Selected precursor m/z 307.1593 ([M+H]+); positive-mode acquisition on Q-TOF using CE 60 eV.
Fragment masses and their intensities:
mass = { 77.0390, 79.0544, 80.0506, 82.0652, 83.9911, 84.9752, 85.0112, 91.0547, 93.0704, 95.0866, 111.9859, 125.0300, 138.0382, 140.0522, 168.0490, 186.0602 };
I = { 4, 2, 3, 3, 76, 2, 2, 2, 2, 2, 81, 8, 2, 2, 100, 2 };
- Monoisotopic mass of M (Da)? 306.1514
- Based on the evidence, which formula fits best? C15H22N4OS
- Suggested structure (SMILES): CC(C)(C)c1nc(C(=O)N2CCCC(C3(C)N=N3)C2)cs1
